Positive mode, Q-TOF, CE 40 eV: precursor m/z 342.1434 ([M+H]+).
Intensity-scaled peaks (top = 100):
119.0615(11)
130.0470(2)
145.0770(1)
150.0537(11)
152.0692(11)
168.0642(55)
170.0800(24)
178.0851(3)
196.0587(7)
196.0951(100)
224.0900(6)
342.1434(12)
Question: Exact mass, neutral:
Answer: 341.1351
Question: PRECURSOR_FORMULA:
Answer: C16H19F3N3O2+
Question: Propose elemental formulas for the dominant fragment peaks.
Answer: 196.0951 C8H13F3NO+; 170.0800 C6H11F3NO+; 168.0642 C6H9F3NO+; 152.0692 C6H9F3N+; 150.0537 C6H7F3N+
Question: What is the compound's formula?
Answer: C16H18F3N3O2
Question: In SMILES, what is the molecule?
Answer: CC(C(=O)N1CCCC(O)(C(F)(F)F)C1)n1cnc2ccccc21
Question: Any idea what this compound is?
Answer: 2-(1H-1,3-benzodiazol-1-yl)-1-[3-hydroxy-3-(trifluoromethyl)piperidin-1-yl]propan-1-one
